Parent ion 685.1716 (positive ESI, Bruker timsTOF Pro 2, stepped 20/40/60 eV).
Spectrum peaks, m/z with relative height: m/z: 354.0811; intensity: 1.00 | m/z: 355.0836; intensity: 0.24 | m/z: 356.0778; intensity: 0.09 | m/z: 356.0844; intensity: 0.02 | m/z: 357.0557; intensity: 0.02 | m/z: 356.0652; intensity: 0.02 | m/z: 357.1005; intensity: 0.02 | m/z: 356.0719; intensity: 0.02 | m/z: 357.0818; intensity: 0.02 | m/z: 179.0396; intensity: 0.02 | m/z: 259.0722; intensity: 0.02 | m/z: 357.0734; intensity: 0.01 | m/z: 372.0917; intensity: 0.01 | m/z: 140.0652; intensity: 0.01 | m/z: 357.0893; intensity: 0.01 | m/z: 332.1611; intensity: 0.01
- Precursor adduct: [2M+Na]+
- Neutral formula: C14H21NO4S2
- Give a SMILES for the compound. Cc1ccsc1S(=O)(=O)N1CC(C)(C)OC2(CCOC2)C1
- What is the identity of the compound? 7,7-dimethyl-9-[(3-methylthiophen-2-yl)sulfonyl]-2,6-dioxa-9-azaspiro[4.5]decane
